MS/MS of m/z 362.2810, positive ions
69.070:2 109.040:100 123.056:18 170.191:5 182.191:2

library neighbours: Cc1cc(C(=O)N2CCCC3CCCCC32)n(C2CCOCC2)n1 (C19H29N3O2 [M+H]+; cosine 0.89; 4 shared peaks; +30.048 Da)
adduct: [M+H]+
candidate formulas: C14H35N9S (+0.3 ppm), C21H35N3O2 (+2.2 ppm), C20H40ClNO2 (-2.9 ppm), C16H33F2N7 (-7.8 ppm), C26H35N (-8.9 ppm); 12 CHNOPSFCl formulas within 10 ppm
formula: C21H35N3O2
precursor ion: C21H36N3O2+
rdbe: 6
smiles: Cc1cc(C(=O)N2C(C)CC(C(C)(C)C)CC2C)n(C2CCOCC2)n1
instrument: Bruker timsTOF Pro 2
collision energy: 60 eV
ccs: 195.4
